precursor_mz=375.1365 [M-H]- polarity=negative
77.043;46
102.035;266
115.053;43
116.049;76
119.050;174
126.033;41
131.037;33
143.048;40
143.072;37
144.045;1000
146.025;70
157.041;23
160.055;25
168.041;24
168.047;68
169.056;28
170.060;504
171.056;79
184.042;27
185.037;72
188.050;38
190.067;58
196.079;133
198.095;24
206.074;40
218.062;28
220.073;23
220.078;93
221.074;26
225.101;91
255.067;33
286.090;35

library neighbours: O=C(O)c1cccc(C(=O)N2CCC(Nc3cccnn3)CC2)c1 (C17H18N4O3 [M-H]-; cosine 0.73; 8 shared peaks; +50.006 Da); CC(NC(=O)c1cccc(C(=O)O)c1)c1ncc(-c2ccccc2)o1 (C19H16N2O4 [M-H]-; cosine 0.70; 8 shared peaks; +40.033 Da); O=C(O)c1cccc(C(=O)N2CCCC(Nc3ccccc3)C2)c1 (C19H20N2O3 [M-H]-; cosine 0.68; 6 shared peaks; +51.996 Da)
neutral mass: 376.1423
candidate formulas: C20H25O5P (-0.5 ppm), C14H22ClFN6O3 (+3.1 ppm), C22H20N2O4 (+3.9 ppm); 114 CHNOPSFCl formulas within 10 ppm
formula: C22H20N2O4
fragments: 286.090 C19H12NO2-; 220.078 C15H10NO-; 196.079 C13H10NO-; 190.067 C14H8N-; 185.037 C10H5N2O2-; 171.056 C10H7N2O-; 144.045 C9H6NO-; 102.035 C7H4N-
rdbe: 14
smiles: C1CC(C(=O)O)CCN1C(=O)c1ccccc1-c1ncc(-c2ccccc2)o1
instrument: Bruker timsTOF Pro 2
collision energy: 60 eV
ccs: 200.3
